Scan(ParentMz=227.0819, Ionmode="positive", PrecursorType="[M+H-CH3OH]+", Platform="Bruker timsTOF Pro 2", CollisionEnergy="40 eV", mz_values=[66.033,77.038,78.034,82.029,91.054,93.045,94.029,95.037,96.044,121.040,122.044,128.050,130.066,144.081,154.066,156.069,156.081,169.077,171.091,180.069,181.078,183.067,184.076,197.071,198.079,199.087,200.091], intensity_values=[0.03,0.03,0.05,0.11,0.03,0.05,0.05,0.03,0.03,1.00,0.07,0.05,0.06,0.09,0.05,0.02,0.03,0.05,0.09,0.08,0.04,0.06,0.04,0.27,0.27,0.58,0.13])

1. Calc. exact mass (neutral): 258.1004
2. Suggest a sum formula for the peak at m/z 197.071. C12H9N2O+
3. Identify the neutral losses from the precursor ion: CO (carbon monoxide) to 199.087; CH2O (formaldehyde) to 197.071
4. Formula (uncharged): C14H14N2O3
5. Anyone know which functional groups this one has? amide; phenol; methoxy; benzene ring; pyridine
6. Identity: N-(4-hydroxypyridin-3-yl)-2-methoxy-2-phenylacetamide
7. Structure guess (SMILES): c1ccccc1C(OC)C(=O)Nc1cnccc1O
